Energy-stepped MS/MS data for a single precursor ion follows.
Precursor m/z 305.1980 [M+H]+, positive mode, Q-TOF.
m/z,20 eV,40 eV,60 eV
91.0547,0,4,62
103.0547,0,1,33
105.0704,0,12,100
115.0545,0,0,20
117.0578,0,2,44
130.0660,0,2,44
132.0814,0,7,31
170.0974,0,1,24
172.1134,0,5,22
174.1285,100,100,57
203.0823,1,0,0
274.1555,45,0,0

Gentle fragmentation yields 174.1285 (C12H16N+) as the main ion, while stronger fragmentation makes 105.0704 (C8H9+) the main ion.
formula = C16H24N4O2
smiles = CNC(=O)NC(=O)CNC(CN1CCCC1)c1ccccc1
